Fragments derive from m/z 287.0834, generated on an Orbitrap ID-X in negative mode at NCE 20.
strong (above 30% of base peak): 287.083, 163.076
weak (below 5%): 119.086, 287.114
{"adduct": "[M-H]-", "candidate_formulas": "C7H15ClF2N6O2 (-2.2 ppm), C16H17O3P (-3.0 ppm), C10H13F5N2O2 (+3.3 ppm); 25 CHNOPSFCl formulas within 5 ppm", "formula": "C16H17O3P", "rdbe": "9", "smiles": "Cc1cc(C)c(C(=O)P(=O)(O)c2ccccc2)c(C)c1"}
